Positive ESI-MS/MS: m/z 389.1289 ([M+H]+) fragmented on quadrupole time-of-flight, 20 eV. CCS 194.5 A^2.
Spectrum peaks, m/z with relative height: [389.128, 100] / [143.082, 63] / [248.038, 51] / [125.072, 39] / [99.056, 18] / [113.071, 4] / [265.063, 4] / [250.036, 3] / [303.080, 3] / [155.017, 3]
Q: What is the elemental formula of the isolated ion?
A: C18H21N4O4S+
Q: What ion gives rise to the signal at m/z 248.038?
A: C12H10NO3S+
Q: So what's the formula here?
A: C18H20N4O4S
Q: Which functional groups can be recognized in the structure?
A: amide; urea; benzene ring
Q: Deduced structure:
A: C1(=O)NCCN1C1CN(C(=O)c2ccn(S(=O)(=O)c3ccc(C)cc3)c2)C1
Q: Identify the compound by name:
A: 1-{1-[1-(4-methylbenzenesulfonyl)-1H-pyrrole-3-carbonyl]azetidin-3-yl}imidazolidin-2-one
